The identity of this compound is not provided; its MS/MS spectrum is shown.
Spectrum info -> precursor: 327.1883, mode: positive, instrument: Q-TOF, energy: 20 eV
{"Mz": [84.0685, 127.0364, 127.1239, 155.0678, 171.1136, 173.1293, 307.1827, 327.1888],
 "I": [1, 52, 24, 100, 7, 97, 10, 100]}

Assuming [M+H]+, what neutral mass results? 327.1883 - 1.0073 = 326.1810 Da.
Considering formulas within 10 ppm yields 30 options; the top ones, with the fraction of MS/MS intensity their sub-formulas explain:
C12H30N4O2S2 0.0 ppm, 94%
C17H24F2N2O2 +1.3 ppm, 100%
C16H26N2O5 -9.7 ppm, 78%
m/z 307.1827 is explained by C17H24F2N2O2 as C17H24FN2O2+; no subformula of C12H30N4O2S2 matches it.
Looks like C17H24F2N2O2 is the answer: fragments fit, +1.3 ppm, RDBE 6.
Main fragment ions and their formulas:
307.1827 C17H24FN2O2+, loss of hydrogen fluoride (FH)
173.1293 C8H17N2O2+, loss of C9H8F2
155.0678 C9H9F2+, loss of C8H16N2O2
127.1239 C7H15N2+, loss of C10H10F2O2
127.0364 C7H5F2+, loss of C10H20N2O2
Product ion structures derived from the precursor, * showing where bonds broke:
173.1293 *N1CCN(C(CC)C(=O)O)CC1
155.0678 *C(CC)c1ccc(F)cc1F
127.0364 *C(*)c1ccc(F)cc1F
Name: 2-{4-[1-(2,4-difluorophenyl)propyl]piperazin-1-yl}butanoic acid; Formula: C17H24F2N2O2; SMILES: CCC(C(=O)O)N1CCN(C(CC)c2ccc(F)cc2F)CC1
